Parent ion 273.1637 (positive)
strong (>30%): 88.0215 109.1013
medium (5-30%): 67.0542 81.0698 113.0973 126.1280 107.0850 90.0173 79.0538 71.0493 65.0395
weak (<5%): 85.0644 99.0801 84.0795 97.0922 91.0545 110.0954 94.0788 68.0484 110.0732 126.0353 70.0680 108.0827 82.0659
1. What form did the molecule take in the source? [M+H]+
2. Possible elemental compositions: C13H24N2O2S (+2.1 ppm), C10H23ClF2N4 (-5.5 ppm), C10H22F2N2O4 (+6.1 ppm), C15H25ClO2 (+7.8 ppm), C14H25O3P (+8.4 ppm); 11 CHNOPSFCl formulas within 10 ppm
3. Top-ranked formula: C13H24N2O2S
4. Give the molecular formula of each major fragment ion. 113.0973 C7H13O+, 109.1013 C8H13+, 88.0215 C3H6NS+, 81.0698 C6H9+, 67.0542 C5H7+
5. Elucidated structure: CCC1(CC)C(NC(=O)C2CSCN2)CC1OC
6. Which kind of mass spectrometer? Bruker timsTOF Pro 2
7. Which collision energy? 40 eV
8. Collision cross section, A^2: 163.2
